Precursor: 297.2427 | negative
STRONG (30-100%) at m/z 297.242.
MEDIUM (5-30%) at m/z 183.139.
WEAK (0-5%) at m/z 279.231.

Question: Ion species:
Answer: [M-H]-
Question: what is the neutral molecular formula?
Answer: C18H34O3
Question: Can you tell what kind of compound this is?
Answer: Lipids and lipid-like molecules > Fatty Acyls > Fatty acids and conjugates
Question: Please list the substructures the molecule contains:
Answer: carboxylic acid, alcohol, long alkyl chain
Question: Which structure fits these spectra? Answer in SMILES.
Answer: CCCCCCC(O)CC=CCCCCCCCC(=O)O
Question: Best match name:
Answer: Ricinoleic acid
Question: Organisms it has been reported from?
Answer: Salvia rosmarinus, Ricinus communis, Salvia officinalis
Question: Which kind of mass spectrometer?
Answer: Orbitrap ID-X
Question: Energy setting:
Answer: 20% (normalized)
